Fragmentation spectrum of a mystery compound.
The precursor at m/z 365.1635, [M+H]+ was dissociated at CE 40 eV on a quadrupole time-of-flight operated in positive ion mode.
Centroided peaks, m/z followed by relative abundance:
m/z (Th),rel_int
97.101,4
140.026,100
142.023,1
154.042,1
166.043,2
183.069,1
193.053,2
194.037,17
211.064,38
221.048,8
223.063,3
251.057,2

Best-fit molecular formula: C19H25ClN2O3. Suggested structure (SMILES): CC1CCC(OCC(=O)NC2CCN(c3ccccc3Cl)C2=O)CC1.
